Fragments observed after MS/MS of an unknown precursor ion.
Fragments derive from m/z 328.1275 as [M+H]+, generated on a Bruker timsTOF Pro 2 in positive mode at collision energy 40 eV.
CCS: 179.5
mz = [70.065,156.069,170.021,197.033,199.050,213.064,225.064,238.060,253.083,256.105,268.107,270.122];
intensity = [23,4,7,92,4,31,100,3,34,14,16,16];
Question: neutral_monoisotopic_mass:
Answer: 327.1195
Question: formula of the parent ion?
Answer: C15H17F3N3O2+
Question: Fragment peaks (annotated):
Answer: 225.064 C11H8F3N2+, 213.064 C10H8F3N2+, 197.033 C9H4F3N2+
Question: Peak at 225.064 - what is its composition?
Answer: C11H8F3N2+
Question: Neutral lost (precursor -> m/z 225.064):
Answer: C4H9NO2
Question: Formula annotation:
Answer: C15H16F3N3O2
Question: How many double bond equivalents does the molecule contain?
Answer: 8
Question: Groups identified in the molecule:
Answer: amide, methoxy, aniline nitrogen, nitrile, benzene ring, piperazine, trifluoromethyl
Question: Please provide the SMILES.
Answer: COCC(=O)N1CCN(c2ccc(C#N)c(C(F)(F)F)c2)CC1
